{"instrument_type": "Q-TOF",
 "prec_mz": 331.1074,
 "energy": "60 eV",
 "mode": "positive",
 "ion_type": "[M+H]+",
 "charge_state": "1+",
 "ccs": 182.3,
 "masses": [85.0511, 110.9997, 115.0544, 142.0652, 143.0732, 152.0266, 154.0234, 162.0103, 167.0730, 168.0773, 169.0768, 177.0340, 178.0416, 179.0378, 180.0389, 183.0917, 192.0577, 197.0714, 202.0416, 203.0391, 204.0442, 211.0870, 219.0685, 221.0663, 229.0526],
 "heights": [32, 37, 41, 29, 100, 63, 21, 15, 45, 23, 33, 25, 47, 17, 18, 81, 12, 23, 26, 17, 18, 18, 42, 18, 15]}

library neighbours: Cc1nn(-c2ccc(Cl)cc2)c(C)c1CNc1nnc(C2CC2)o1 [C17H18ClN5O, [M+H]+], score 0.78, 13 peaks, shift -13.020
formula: C15H15ClN6O
smiles: Cc1nn(-c2ccc(Cl)cc2)c(C)c1CC(=O)Nc1nnc[nH]1
name: 2-[1-(4-chlorophenyl)-3,5-dimethyl-1H-pyrazol-4-yl]-N-(4H-1,2,4-triazol-3-yl)acetamide
